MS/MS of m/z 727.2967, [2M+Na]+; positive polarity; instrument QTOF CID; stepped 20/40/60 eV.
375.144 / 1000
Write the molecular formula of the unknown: C19H20N4O3. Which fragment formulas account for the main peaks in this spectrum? 375.144 C19H20N4NaO3+.
